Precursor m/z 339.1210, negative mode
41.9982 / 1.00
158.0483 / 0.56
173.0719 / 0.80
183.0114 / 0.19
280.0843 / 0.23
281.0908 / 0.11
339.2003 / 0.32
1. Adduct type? [M-H]-
2. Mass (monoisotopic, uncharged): 340.1284
3. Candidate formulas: C16H16N6O3 (-0.3 ppm), C11H17ClN10O (+2.2 ppm), C15H20F4O4 (-4.4 ppm); 35 CHNOPSFCl formulas within 5 ppm
4. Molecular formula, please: C16H16N6O3
5. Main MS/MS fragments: 280.0843 C14H10N5O2-; 173.0719 C10H9N2O-; 41.9982 CNO-
6. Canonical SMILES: COc1cccc(-c2cc(C(=O)Nc3cnn(CC(N)=O)c3)[nH]n2)c1
7. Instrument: Orbitrap ID-X
8. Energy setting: NCE 45%
